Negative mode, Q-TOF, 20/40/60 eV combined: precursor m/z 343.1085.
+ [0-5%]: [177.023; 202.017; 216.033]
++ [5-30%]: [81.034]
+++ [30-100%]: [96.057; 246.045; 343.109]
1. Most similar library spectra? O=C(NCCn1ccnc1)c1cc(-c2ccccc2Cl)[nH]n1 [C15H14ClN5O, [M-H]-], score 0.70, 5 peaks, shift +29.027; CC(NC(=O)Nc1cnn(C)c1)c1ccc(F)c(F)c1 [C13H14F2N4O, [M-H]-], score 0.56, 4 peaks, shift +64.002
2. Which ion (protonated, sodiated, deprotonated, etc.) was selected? [M-H]-
3. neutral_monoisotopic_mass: 344.1152
4. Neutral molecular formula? C16H17ClN6O
5. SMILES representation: CCc1nncn1CCNC(=O)c1cc(-c2ccccc2Cl)[nH]n1
